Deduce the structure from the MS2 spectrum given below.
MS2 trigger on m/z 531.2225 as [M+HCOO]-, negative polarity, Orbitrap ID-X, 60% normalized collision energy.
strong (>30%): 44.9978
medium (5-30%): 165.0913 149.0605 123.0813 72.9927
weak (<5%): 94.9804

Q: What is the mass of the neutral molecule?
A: 486.2254
Q: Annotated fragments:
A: 165.0913 C10H13O2-; 149.0605 C9H9O2-; 123.0813 C8H11O-; 72.9927 C2HO3-; 44.9978 CHO2-
Q: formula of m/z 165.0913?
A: C10H13O2-
Q: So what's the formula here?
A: C27H34O8
Q: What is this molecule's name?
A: Methyl 6-hydroxyangolensate
Q: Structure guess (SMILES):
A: C1(c2ccoc2)OC(=O)CC23OC4CC(=O)C(C)(C)C(C(O)C(=O)OC)C4(C)C(CCC12C)C3=C
Q: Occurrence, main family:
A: Meliaceae
